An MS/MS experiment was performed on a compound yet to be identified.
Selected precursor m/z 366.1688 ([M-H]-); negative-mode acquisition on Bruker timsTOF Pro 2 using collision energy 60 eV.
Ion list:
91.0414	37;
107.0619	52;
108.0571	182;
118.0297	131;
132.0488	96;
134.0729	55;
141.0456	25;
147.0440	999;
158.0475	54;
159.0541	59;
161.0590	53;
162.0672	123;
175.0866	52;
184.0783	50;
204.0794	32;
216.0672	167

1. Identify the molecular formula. C18H21N7O2
2. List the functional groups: amide, aniline nitrogen, pyridine, piperazine, pyrazole, pyrimidine
3. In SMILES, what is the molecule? Cc1cc(C(=O)N2CCN(c3ccnc(C)n3)CC2)c2c(=O)[nH]n(C)c2n1
